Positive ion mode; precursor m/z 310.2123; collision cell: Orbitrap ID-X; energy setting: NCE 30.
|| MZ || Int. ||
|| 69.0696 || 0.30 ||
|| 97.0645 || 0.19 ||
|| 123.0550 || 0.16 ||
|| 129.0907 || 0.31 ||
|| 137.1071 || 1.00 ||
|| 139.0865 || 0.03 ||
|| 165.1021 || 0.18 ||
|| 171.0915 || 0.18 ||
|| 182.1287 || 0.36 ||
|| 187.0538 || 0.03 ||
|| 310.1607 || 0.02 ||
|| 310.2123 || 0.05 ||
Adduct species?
[M+H]+
Write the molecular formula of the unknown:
C16H27N3O3
Structure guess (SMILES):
CCn1nc(C)c(CC(=O)NC(C)(C)CCC(=O)OC)c1C
